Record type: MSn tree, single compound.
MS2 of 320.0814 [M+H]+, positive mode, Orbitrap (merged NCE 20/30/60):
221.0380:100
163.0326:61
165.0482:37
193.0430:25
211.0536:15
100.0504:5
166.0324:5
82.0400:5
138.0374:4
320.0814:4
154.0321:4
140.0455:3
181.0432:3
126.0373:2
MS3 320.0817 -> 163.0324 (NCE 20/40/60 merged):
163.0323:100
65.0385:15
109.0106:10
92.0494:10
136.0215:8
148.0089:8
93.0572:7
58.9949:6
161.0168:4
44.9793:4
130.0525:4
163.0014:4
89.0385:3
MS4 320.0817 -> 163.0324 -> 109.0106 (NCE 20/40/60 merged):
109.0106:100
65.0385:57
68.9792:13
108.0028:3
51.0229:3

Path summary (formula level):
C13H14N5O3S+ -(C5H7N3O3)-> C8H7N2S+ -(C2H2N2)-> C6H5S+
What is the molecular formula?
C13H13N5O3S
So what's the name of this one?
2-{5,6-dimethyl-4-oxo-3H,4H-thieno[2,3-d]pyrimidin-3-yl}-N-(3-methyl-1,2,4-oxadiazol-5-yl)acetamide
Structural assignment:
Cc1noc(NC(=O)Cn2cnc3sc(C)c(C)c3c2=O)n1
